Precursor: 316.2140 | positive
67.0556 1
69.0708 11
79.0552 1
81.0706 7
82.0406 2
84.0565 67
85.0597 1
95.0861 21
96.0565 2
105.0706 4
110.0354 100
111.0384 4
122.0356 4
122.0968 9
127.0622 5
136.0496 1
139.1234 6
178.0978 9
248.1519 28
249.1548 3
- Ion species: [M+H]+
- Elemental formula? C17H25N5O
- Label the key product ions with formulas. 248.1519 C12H18N5O+, 178.0978 C9H12N3O+, 122.0968 C8H12N+, 110.0354 C4H4N3O+, 95.0861 C7H11+, 84.0565 C3H6N3+, 81.0706 C6H9+, 69.0708 C5H9+
- How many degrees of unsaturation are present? 8
- List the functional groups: nitrile, urea, pyrazole
- Putative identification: 1-[(4-cyanocyclohexyl)methyl]-3-[1-(1-cyclopropylethyl)-1H-pyrazol-4-yl]urea
- Putative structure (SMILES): CC(C1CC1)n1cc(NC(=O)NCC2CCC(C#N)CC2)cn1
- Which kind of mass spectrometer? Bruker timsTOF Pro 2
- Which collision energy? 40 eV
- Collision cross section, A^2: 191.2
